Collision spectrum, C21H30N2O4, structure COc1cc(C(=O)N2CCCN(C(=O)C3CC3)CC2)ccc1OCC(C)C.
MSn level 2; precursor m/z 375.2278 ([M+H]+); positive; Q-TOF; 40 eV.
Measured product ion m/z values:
INTENSE, over 30% at m/z 151.0394.
MODERATE, 5 to 30% at m/z 123.0442 207.1017.
CCS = 195.7
